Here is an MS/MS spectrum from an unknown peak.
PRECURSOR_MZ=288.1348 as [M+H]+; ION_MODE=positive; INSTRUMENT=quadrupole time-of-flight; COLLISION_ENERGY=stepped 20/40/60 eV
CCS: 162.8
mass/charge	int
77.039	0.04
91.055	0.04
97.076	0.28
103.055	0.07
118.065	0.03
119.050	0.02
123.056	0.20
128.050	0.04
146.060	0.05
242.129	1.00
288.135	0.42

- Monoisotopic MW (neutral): 287.1270
- Precursor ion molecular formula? C15H18N3O3+
- Note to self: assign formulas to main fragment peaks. 242.129 C14H16N3O+; 146.060 C9H8NO+; 123.056 C6H7N2O+; 103.055 C8H7+; 97.076 C5H9N2+
- formula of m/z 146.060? C9H8NO+
- Losses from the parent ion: CH2O2 (formic acid (or H2O + CO)) to 242.129
- Identify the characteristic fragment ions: 91.055 = benzyl/tropylium, 77.039 = phenyl
- What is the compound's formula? C15H17N3O3
- how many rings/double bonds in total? 9
- Which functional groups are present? carboxylic acid; amide; benzene ring; pyrazole
- Write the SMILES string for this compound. Cc1cc(C(=O)Nc2cccc(C(C)C(=O)O)c2)n(C)n1
